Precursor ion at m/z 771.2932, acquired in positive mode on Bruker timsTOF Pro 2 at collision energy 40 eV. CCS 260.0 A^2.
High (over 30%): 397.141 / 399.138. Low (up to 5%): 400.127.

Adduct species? [2M+Na]+. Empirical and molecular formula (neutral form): C19H23ClN4O2.
